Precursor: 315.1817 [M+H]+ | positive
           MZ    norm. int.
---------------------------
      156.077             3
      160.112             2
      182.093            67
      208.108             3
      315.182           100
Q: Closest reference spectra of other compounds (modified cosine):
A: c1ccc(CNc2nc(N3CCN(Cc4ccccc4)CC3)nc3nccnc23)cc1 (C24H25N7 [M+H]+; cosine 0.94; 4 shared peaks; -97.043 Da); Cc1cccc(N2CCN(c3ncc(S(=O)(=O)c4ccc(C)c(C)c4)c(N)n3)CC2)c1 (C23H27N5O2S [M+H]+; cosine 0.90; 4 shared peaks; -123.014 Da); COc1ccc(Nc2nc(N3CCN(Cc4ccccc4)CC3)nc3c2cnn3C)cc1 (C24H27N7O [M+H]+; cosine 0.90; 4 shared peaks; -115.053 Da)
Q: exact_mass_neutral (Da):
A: 314.1743
Q: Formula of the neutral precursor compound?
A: C17H22N4O2
Q: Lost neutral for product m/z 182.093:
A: C9H11N
Q: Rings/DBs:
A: 9
Q: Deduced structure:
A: COc1cc(OC)nc(N2CCN(c3cccc(C)c3)CC2)n1
Q: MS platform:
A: Orbitrap ID-X
Q: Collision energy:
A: 20% (normalized)
